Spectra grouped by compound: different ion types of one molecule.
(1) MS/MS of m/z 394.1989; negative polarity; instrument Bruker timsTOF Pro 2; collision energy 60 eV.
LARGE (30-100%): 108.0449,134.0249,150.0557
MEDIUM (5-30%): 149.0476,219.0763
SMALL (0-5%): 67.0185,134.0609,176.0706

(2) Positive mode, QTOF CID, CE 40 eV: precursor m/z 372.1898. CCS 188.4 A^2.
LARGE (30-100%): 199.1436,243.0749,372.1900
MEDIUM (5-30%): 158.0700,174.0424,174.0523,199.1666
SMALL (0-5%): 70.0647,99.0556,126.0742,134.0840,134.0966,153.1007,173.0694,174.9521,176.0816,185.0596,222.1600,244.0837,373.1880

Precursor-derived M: 349.2007 from 394.1989 as [M+HCOO]-, 349.2006 from 372.1898 as [M+Na]+.
Question: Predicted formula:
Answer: C18H27N3O4
Question: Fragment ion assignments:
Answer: from the [M+HCOO]- precursor, 219.0763 C11H11N2O3-; 150.0557 C8H8NO2-; 134.0249 C7H4NO2-; 108.0449 C6H6NO-
Question: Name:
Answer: N-[2-(3-acetamidophenoxy)ethyl]-4-ethoxypiperidine-1-carboxamide
Question: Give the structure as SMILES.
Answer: CCOC1CCN(C(=O)NCCOc2cccc(NC(C)=O)c2)CC1
